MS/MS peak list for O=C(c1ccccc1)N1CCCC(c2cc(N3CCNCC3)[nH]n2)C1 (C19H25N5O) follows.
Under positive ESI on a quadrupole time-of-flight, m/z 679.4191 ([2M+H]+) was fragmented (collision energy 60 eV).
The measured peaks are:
    136.090, 100
    340.212, 95 C19H26N5O+
    105.035, 67 C7H5O+
    201.071, 8
CCS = 288.6
